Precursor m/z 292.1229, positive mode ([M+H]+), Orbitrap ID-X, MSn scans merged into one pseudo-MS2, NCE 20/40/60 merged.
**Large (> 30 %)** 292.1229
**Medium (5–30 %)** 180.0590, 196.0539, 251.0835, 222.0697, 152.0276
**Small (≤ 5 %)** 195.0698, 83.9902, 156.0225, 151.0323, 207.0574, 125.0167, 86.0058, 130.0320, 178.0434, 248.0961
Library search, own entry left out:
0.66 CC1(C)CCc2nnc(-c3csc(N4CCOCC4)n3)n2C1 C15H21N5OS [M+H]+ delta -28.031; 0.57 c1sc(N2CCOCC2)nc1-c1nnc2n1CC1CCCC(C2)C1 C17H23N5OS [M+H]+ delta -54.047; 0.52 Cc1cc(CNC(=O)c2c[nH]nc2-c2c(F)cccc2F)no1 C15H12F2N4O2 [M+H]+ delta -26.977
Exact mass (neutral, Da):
291.1154
Which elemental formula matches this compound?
C13H17N5OS
Which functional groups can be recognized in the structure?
morpholine; thiazole
Putative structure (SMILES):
c1sc(N2CCOCC2)nc1-c1nnc2n1CCCC2
